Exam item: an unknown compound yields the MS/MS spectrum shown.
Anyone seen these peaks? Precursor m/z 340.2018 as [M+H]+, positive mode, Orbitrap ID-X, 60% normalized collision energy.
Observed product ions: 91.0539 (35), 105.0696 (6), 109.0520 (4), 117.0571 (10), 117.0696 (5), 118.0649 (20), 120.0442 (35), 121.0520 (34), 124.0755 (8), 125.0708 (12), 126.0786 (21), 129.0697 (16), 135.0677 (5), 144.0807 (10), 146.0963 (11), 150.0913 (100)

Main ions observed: 150.0913 C9H12NO+, 120.0442 C7H6NO+, 91.0539 C7H7+
Diagnostic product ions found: 91.0539 = benzyl/tropylium
What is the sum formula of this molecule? C20H25N3O2
Top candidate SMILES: CCC(Cc1ccccc1)=NNC(=O)C(C)Nc1ccccc1OC
